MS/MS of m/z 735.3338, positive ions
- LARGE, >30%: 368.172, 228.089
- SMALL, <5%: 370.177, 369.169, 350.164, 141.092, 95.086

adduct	[2M+H]+
formula	C19H21N5O3
smiles	O=C(CCC1CCOCC1)Nc1ccc(-n2ncc3c(=O)[nH]cnc32)cc1
instrument	Bruker timsTOF Pro 2
collision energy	40 eV
ccs	272.0
